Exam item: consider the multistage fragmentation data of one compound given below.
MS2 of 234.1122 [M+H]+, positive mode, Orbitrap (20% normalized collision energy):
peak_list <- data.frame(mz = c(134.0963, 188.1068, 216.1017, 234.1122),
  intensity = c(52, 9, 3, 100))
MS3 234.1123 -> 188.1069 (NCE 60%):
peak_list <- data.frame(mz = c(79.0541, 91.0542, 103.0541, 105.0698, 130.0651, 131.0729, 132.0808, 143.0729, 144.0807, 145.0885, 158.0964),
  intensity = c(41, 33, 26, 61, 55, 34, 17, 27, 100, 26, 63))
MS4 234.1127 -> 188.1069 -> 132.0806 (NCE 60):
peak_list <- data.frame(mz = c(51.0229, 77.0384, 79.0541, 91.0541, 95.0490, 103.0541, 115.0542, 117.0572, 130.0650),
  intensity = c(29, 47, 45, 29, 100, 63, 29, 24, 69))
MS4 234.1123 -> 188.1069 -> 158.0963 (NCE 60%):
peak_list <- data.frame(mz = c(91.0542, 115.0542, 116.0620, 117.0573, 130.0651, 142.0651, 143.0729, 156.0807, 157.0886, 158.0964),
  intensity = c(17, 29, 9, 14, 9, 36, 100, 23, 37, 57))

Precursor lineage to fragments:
C13H16NO3+ -(CH2O2)-> C12H14NO+ -(C3H4O)-> C9H10N+
C13H16NO3+ -(CH2O2)-> C12H14NO+ -(CH2O)-> C11H12N+
formula	C13H15NO3
smiles	Cc1ccc(N2CC(C(=O)O)CC2=O)cc1C
